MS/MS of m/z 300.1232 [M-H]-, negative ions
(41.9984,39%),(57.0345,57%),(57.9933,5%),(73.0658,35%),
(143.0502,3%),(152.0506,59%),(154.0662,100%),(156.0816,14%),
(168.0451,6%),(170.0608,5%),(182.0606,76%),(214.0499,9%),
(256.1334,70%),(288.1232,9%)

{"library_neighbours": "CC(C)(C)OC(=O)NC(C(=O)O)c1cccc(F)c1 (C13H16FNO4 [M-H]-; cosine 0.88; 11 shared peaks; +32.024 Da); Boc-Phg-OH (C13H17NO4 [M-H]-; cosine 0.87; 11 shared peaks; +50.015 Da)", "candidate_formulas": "C18H20FNS (+1.4 ppm), C7H21Cl2N9 (+2.6 ppm), C17H19NO4 (-3.1 ppm), C10H24FN3O2S2 (+3.6 ppm), C10H24NO7P (+4.8 ppm); 15 CHNOPSFCl formulas within 5 ppm", "formula": "C17H19NO4", "diagnostic_ions": "41.9984 = cyanate", "groups": "carboxylic acid, carbamate, benzene ring", "smiles": "CC(C)(C)OC(=O)NC(C(=O)O)c1ccc2ccccc2c1", "instrument": "Orbitrap ID-X, MSn scans merged into one pseudo-MS2", "collision_energy": "NCE 15/20/40/60 merged"}
